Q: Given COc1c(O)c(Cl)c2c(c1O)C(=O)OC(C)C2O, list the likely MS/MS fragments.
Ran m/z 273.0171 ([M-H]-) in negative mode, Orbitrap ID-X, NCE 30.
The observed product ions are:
149.9959 90 C7H2O4-
150.0323 44 C8H6O3-
178.0270 62 C9H6O4-
257.9923 999 C10H7ClO6-
273.0160 204 C11H10ClO6-
